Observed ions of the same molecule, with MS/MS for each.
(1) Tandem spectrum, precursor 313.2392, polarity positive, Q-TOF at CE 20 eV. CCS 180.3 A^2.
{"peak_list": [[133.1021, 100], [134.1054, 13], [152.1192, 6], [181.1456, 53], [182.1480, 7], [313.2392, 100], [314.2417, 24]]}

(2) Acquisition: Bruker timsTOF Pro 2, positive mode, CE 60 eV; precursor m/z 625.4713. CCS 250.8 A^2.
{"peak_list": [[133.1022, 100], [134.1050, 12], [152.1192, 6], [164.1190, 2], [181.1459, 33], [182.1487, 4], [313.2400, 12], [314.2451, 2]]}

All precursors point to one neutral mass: 312.2319 from 313.2392 as [M+H]+; 312.2320 from 625.4713 as [2M+H]+.
{"formula": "C19H28N4", "fragments": "from the [2M+H]+ precursor, 313.2400 C19H29N4+, 181.1459 C9H17N4+, 152.1192 C8H14N3+, 133.1022 C10H13+", "smiles": "Cc1cc(C)c(CNCCc2nnc3n2CCCCC3)c(C)c1"}
